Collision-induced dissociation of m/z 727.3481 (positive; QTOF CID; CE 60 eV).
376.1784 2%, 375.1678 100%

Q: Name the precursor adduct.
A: [2M+Na]+
Q: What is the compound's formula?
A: C21H24N2O3
